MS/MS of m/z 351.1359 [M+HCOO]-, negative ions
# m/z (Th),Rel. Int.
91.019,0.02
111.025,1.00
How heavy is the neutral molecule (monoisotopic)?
306.1380
Formula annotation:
C16H19FN2O3
Peak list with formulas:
111.025 C6H4FO-
Contained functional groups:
amide; benzene ring; aryl fluoride
Can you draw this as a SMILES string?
CCC(CNC(=O)Cc1cc(C)on1)Oc1cccc(F)c1
Proper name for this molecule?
N-[2-(3-fluorophenoxy)butyl]-2-(5-methyl-1,2-oxazol-3-yl)acetamide
MS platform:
Bruker timsTOF Pro 2
Collision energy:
stepped 20/40/60 eV
Collision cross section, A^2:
183.2
